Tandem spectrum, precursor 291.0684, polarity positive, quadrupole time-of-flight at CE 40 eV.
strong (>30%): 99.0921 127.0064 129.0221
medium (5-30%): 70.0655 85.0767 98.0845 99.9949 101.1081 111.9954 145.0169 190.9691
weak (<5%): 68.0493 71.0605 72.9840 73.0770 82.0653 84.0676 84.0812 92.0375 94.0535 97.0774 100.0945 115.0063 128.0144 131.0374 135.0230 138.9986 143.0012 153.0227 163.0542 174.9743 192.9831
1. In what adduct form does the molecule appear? [M+H]+
2. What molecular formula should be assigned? C10H15ClN4O2S
3. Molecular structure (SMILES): Nc1ncc(Cl)cc1S(=O)(=O)N1CCCNCC1
